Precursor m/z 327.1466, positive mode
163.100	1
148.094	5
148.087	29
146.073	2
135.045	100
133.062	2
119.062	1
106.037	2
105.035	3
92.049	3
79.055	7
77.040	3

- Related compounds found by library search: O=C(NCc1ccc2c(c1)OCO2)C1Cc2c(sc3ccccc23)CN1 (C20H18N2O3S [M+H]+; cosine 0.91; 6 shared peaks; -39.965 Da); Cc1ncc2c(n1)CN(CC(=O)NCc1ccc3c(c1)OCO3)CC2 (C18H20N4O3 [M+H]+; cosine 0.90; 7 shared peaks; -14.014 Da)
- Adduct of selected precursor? [M+H]+
- If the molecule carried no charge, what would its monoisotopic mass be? 326.1379
- Possible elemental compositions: C12H21F3N4OS (+1.6 ppm), C10H24ClN6O2P (+1.9 ppm), C17H18N4O3 (+4.4 ppm), C12H27ClN4S2 (+8.5 ppm), C16H22O7 (+8.5 ppm); 44 CHNOPSFCl formulas within 10 ppm
- Suggest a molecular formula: C17H18N4O3
- Total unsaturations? 11
- What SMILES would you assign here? O=C(CN1CCc2cncnc2C1)NCc1ccc2c(c1)OCO2
- Name: N-[(1,3-dioxaindan-5-yl)methyl]-2-{5H,6H,7H,8H-pyrido[3,4-d]pyrimidin-7-yl}acetamide
- Instrument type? Bruker timsTOF Pro 2
- Energy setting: 40 eV
- CCS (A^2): 185.1
